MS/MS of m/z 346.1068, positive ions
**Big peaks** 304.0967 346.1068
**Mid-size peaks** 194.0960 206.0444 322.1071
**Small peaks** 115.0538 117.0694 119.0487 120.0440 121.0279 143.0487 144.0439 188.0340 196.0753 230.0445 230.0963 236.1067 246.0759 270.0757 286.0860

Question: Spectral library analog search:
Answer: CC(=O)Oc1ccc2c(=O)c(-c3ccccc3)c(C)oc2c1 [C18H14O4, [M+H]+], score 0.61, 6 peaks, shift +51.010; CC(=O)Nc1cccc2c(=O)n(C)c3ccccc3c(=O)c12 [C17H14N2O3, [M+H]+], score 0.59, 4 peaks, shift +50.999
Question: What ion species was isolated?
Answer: [M+H]+
Question: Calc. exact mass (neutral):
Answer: 345.1001
Question: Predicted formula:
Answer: C21H15NO4
Question: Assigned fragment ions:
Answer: 304.0967 C19H14NO3+
Question: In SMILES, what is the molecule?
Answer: Cc1ccccc1-c1cc2oc(=O)cc(O)c2c(=O)n1-c1ccccc1
Question: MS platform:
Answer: Orbitrap ID-X
Question: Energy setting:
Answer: merged NCE 20/60
